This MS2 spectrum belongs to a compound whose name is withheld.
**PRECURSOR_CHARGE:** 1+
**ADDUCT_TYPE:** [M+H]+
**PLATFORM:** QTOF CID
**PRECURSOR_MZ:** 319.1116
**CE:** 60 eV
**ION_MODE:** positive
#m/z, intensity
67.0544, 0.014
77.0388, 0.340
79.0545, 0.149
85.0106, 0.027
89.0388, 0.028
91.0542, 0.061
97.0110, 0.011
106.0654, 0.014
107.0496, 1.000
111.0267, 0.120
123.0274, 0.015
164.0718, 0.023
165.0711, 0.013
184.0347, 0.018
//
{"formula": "C16H18N2O3S", "groups": "amide; benzene ring; thiophene", "smiles": "CC(C(=O)NCc1cccc(OCC(N)=O)c1)c1cccs1"}
